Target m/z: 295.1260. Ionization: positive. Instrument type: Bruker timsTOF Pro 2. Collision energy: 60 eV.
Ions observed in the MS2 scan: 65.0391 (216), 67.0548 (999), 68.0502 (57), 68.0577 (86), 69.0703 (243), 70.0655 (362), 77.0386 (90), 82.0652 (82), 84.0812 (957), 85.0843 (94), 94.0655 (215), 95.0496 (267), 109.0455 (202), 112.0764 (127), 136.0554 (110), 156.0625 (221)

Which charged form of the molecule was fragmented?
[M+H]+
Which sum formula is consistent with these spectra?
C15H16F2N2O2
Key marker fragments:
77.0386 = phenyl
Determine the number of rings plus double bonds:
8
SMILES:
O=C1CCCCC(C(=O)N2CCc3c(F)ccc(F)c32)N1
Name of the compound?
7-(4,7-difluoro-2,3-dihydro-1H-indole-1-carbonyl)azepan-2-one
